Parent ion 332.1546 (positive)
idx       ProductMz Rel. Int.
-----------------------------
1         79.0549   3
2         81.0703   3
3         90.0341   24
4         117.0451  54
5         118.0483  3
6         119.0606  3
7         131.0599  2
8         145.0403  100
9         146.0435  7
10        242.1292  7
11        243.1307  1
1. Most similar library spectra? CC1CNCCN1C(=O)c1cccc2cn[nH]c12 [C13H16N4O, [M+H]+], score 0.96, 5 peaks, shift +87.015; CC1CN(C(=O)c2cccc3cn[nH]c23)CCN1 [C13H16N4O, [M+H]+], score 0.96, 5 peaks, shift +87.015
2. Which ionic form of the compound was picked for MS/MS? [M+H]+
3. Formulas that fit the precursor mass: C10H20F3N5O4 (+1.8 ppm), C13H28ClFNO3P (-1.9 ppm), C16H21N5OS (+1.9 ppm); 42 CHNOPSFCl formulas within 10 ppm
4. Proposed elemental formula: C16H21N5OS
5. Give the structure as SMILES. CCSC1CCCCN(C(=O)c2cccc(-n3cnnn3)c2)C1
6. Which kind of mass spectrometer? Bruker timsTOF Pro 2
7. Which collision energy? 40 eV
